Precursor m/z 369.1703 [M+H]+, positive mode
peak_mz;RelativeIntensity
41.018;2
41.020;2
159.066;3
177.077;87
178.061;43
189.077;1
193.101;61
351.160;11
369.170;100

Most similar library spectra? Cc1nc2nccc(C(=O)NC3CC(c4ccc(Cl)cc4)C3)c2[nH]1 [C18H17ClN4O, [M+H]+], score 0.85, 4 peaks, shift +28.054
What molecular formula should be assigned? C23H20N4O
Annotated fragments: 351.160 C23H19N4+; 193.101 C15H13+; 177.077 C8H9N4O+
In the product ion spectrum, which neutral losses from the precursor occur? H2O (water) to 351.160
Sum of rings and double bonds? 16
Q: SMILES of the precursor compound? Cc1nc2nccc(C(=O)N3CCc4ccccc4C3c3ccccc3)c2[nH]1
Which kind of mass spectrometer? Orbitrap ID-X
CE: NCE 20%
